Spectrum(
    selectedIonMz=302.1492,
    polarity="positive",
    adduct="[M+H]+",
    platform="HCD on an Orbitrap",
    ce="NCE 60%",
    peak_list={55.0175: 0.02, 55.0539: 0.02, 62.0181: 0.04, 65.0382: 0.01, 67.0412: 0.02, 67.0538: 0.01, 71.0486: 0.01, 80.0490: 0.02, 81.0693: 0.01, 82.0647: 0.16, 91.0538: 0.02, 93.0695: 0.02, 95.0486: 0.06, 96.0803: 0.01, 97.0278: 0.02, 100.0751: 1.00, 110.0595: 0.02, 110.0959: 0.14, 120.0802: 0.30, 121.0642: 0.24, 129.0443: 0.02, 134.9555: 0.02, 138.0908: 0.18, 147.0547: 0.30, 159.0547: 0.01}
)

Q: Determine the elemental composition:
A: C16H19N3O3
Q: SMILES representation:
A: O=C(CC1NCCCC1O)Cn1cnc2ccccc2c1=O
Q: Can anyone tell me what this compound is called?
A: Febrifugine
